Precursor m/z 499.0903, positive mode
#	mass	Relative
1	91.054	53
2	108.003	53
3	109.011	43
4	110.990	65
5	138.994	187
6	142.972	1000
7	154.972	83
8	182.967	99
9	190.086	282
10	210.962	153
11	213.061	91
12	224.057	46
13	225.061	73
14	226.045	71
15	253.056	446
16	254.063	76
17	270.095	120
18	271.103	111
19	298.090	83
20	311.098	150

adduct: [M+H]+
neutral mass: 498.0839
formula: C25H23ClN2O3S2
smiles: O=C1NC(c2ccc(N3CCOCC3)cc2)(c2ccsc2)CC(O)=C1Sc1ccccc1Cl
name: GNE-140
instrument: Orbitrap ID-X
collision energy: 60% (normalized)
